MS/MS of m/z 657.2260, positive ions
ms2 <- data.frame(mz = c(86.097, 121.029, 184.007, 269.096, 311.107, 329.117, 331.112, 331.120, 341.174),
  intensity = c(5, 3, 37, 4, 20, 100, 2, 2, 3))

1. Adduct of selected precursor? [2M+H]+
2. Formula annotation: C14H20N2O5S
3. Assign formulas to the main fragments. 184.007 C7H6NO3S+, 86.097 C5H12N+
4. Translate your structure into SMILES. O=C(O)CCN(CC(C)C)C(=O)c1ccc(S(N)(=O)=O)cc1
5. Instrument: Bruker timsTOF Pro 2
6. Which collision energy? stepped 20/40/60 eV
7. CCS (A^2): 240.6
